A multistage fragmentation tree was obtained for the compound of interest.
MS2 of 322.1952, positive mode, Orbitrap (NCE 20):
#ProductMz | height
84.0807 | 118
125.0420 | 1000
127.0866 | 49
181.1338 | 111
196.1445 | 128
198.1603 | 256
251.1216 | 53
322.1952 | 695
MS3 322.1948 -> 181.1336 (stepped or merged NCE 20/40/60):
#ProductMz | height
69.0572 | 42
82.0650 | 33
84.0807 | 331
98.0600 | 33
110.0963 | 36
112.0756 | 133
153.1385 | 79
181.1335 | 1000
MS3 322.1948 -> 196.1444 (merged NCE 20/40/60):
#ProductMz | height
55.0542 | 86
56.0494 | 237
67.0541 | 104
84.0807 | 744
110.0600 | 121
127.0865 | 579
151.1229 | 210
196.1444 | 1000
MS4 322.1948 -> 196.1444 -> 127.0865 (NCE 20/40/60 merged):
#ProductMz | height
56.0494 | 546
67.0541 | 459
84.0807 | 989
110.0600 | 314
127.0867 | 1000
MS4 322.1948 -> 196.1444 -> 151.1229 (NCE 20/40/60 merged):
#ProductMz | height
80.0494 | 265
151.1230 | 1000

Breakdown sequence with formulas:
C17H28N3OS+ -(C7H11NS)-> C10H17N2O+
C17H28N3OS+ -(C7H10S)-> C10H18N3O+ -(C4H7N)-> C6H11N2O+
C17H28N3OS+ -(C7H10S)-> C10H18N3O+ -(CH3NO)-> C9H15N2+
{"adduct": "[M+H]+", "formula": "C17H27N3OS", "smiles": "CCc1ccc(CNC(=O)N2CCCC(N3CCCC3)C2)s1"}
